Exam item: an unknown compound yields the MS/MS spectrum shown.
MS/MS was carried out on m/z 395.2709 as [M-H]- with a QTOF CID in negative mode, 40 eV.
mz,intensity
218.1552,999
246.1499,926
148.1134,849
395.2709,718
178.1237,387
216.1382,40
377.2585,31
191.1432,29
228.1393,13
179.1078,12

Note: [M-H]- assumed; M = 395.2709 + 1.0073 = 396.2782 Da.
Formula: C25H36N2O2, +1.3 ppm, RDBE 9 (one of 33 candidates at 10 ppm).
Proposed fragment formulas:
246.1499 C15H20NO2-, loss of C10H15N
218.1552 C14H20NO-, loss of C11H15NO
216.1382 C14H18NO-, loss of C11H17NO
178.1237 C11H16NO-, loss of C14H19NO
148.1134 C10H14N-, loss of C15H21NO2
Spectrum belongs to 4-[(adamantan-1-yl)formamido]-N-[2-methyl-6-(propan-2-yl)phenyl]butanamide (C25H36N2O2); structure given as CC(C)c1cccc(C)c1NC(=O)CCCNC(=O)C12CC3CC(CC(C3)C1)C2.
